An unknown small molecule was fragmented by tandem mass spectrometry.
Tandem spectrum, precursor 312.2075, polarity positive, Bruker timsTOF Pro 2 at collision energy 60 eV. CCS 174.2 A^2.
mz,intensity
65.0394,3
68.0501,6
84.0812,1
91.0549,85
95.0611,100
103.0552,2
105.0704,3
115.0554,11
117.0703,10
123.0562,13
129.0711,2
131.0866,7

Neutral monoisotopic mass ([M+H]+): 312.2075 - 1.0073 = 311.2002 Da
10 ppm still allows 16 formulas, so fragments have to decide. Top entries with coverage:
C19H25N3O +1.5 ppm, 100%
C16H26FN3O2 -2.2 ppm, 94%
C12H22FN9 +6.4 ppm, 95%
C16H29N3OS -9.4 ppm, 94%
Assigning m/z 123.0562 as C6H7N2O+ works for C19H25N3O; the same peak has no subformula in C12H22FN9.
The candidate C19H25N3O wins on explained fragment intensity; error +1.5 ppm, RDBE 9.
Assigned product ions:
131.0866 C10H11+, loss of C9H15N3O
123.0562 C6H7N2O+, loss of C13H19N
117.0703 C9H9+, loss of C10H17N3O
115.0554 C9H7+, loss of C10H19N3O
105.0704 C8H9+, loss of C11H17N3O
95.0611 C5H7N2+, loss of C14H19NO
91.0549 C7H7+, loss of C12H19N3O; benzyl/tropylium
68.0501 C4H6N+, loss of C15H20N2O
65.0394 C5H5+, loss of C14H21N3O
Fragments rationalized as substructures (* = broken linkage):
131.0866 *CC(*)CCc1ccccc1
123.0562 *C(=O)Cc1cnn(C)c1
117.0703 *C(*)CCc1ccccc1
115.0554 *C(*)CCc1ccccc1
All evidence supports C19H25N3O with the connectivity O=C(Cc1cnn(C)c1)N1CCCCC1CCc1ccccc1.
